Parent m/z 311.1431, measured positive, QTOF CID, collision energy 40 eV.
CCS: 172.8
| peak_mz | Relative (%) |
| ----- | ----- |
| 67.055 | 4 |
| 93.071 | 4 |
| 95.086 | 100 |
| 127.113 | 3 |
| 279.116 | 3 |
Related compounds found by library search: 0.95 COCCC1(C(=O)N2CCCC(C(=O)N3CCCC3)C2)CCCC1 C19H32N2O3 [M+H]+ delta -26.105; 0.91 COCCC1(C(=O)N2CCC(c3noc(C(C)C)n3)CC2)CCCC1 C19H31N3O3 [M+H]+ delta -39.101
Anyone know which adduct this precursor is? [M+H]+
Proposed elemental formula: C15H22N2O3S
Major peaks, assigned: 95.086 C7H11+; 93.071 C7H9+; 67.055 C5H7+
What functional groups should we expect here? amide; methoxy; thiazole
Best-matching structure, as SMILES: COCCC1(C(=O)Nc2nc3c(s2)COCC3)CCCC1
